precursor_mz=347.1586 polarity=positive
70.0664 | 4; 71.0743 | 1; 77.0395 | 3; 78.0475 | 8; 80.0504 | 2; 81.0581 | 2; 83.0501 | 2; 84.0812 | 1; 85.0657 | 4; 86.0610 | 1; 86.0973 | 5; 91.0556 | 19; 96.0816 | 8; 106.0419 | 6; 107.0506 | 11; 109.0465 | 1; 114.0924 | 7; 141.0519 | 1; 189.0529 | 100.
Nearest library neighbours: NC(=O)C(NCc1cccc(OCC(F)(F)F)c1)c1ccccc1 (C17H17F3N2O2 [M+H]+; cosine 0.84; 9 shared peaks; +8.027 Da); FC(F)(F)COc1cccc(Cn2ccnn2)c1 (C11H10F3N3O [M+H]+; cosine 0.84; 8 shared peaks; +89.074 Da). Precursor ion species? [M+H]+. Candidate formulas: C11H19FN8O4 (0.0 ppm), C16H21F3N2O3 (+2.6 ppm), C14H18N8O3 (+3.3 ppm), C24H23Cl (+7.2 ppm); 67 CHNOPSFCl formulas within 10 ppm. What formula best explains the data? C16H21F3N2O3. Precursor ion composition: C16H22F3N2O3+. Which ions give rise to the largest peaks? 189.0529 C9H8F3O+; 114.0924 C6H12NO+; 96.0816 C6H10N+. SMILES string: CC1OCCC1NCC(=O)NCc1cccc(OCC(F)(F)F)c1. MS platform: Bruker timsTOF Pro 2. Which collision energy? 60 eV. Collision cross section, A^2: 181.2.
